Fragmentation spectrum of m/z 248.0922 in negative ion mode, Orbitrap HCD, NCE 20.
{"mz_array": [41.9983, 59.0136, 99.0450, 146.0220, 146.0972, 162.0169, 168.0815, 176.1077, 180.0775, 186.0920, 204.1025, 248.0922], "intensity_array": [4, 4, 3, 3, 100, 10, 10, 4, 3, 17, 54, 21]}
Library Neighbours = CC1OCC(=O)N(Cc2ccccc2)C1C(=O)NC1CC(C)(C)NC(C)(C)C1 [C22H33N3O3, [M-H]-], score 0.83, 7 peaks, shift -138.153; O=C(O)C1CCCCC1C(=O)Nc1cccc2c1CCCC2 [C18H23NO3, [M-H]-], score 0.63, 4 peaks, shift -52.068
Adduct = [M-H]-
Neutral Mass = 249.1001
Formula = C13H15NO4
Fragments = 204.1025 C12H14NO2-, 186.0920 C12H12NO-, 168.0815 C12H10N-, 146.0972 C10H12N-, 59.0136 C2H3O2-
Smiles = CC1OCC(=O)N(Cc2ccccc2)C1C(=O)O
